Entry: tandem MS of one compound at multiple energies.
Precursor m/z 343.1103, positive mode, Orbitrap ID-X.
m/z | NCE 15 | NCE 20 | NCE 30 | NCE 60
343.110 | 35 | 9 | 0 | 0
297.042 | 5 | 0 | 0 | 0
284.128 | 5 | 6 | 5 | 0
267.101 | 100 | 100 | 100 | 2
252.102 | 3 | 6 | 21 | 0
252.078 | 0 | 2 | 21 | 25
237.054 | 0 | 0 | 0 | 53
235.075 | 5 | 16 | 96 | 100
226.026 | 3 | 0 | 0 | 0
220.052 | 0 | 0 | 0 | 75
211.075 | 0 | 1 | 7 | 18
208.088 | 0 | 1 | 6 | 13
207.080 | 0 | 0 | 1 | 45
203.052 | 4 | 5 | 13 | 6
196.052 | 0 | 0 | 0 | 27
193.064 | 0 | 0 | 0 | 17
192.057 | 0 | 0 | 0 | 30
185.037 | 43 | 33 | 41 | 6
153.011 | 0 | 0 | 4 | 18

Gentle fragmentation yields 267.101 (C17H15O3+) as the main ion, while stronger fragmentation makes 235.075 (C16H11O2+) the main ion.
Question: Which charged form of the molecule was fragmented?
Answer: [M+H]+
Question: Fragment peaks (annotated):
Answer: 267.101 C17H15O3+; 252.102 C16H14NO2+; 252.078 C16H12O3+; 235.075 C16H11O2+; 208.088 C15H12O+; 207.080 C15H11O+; 185.037 C7H9N2O2S+; 153.011 C6H5N2OS+
Question: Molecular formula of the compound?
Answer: C18H18N2O3S
Question: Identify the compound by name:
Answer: methyl 4-(4-methoxy-1-naphthyl)-6-methyl-2-thioxo-1,2,3,4-tetrahydro-5-pyrimidinecarboxylate
Question: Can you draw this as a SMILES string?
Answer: COC(=O)C1=C(C)NC(=S)NC1c1ccc(OC)c2ccccc12
